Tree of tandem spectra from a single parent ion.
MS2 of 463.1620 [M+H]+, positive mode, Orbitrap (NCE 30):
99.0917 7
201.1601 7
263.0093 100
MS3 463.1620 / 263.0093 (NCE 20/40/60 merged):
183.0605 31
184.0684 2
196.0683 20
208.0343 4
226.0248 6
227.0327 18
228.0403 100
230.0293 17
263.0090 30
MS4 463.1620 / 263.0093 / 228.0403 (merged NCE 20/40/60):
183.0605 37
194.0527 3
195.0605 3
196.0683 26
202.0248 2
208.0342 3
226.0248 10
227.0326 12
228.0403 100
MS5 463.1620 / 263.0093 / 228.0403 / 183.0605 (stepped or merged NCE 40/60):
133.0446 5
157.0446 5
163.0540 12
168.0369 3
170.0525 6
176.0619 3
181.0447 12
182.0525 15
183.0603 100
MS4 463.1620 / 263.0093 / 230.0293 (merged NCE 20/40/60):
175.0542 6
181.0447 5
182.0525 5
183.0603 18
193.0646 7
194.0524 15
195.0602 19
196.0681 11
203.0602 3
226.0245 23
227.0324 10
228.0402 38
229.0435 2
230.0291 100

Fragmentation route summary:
C24H29ClFN2O2S+, minus C10H20N2O2 gives C14H9ClFS+, minus Cl gives C14H9FS+, minus CHS gives C13H8F+
C24H29ClFN2O2S+, minus C10H20N2O2 gives C14H9ClFS+, minus HS gives C14H8ClF+
What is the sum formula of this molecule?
C24H28ClFN2O2S
Identify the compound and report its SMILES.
Fc1ccc2c(c1)Sc1ccc(Cl)cc1CC2N1CCN(CCC2OCCCO2)CC1
Identify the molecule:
1-(2-Chloro-7-fluoro-10,11-dihydrodibenzo(b,f)thiepin-10-yl)-4-(2-(1,3-dioxan-2-yl)ethyl)piperazine
